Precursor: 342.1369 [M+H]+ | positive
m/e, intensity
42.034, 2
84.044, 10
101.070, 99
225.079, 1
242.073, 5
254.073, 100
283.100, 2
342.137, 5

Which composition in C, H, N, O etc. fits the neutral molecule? C19H20ClN3O
What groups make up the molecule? amide; secondary amine; benzene ring; indole; aryl chloride
Proposed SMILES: NC(=O)CCNCC(c1ccccc1Cl)c1c[nH]c2ccccc12
Instrument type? Orbitrap ID-X
Which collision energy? NCE 20
